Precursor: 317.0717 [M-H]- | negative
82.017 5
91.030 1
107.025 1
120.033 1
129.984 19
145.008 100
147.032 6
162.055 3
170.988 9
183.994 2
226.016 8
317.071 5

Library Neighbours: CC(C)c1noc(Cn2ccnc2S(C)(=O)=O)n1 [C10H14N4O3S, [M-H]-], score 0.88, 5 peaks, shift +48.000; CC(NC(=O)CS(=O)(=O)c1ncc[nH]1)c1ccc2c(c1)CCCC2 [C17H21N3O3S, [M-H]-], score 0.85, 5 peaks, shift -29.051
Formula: C14H14N4O3S
Fragments: 226.016 C7H6N4O3S-; 147.032 C6H3N4O-; 145.008 C4H5N2O2S-; 129.984 C3H2N2O2S-; 82.017 C3H2N2O-
Groups: sulfone, benzene ring, imidazole
Name: 3-benzyl-5-[(2-methanesulfonyl-1H-imidazol-1-yl)methyl]-1,2,4-oxadiazole
Smiles: CS(=O)(=O)c1nccn1Cc1nc(Cc2ccccc2)no1
Instrument: Bruker timsTOF Pro 2
Collision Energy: stepped 20/40/60 eV
Ccs: 174.1
